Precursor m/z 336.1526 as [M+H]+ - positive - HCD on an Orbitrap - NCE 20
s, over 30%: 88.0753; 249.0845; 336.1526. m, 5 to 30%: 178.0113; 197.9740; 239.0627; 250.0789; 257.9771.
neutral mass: 335.1457
candidate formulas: C10H19F2N9S (+0.3 ppm), C12H17N9O3 (-0.3 ppm), C14H20F3N3O3 (-1.1 ppm), C15H24F2NO3P (-2.6 ppm), C22H22ClN (+3.7 ppm); 21 CHNOPSFCl formulas within 5 ppm
formula: C14H20F3N3O3
fragments: 249.0845 C10H12F3N2O2+; 239.0627 C11H9F2N2O2+; 88.0753 C4H10NO+
smiles: Cc1noc(C(F)(F)F)c1C(=O)NCC(C)(C)N1CCOCC1
